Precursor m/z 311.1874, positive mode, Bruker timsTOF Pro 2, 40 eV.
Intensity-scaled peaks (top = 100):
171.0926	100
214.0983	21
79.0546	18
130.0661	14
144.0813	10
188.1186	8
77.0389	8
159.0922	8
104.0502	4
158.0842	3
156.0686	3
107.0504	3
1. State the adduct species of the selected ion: [M+H]+
2. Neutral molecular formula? C18H22N4O
3. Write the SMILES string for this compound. NC1CC(C(=O)NCCc2ccnn2-c2ccccc2)C2CC12
